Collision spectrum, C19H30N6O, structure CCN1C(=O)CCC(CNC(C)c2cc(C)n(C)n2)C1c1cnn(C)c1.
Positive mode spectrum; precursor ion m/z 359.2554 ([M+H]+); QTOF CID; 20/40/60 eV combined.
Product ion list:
>30%	123.092 [C7H11N2+]
5-30%	208.145 [C11H18N3O+] 152.119 [C8H14N3+]
<5%	220.145 [C12H18N3O+] 121.077 [C7H9N2+]
CCS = 187.9
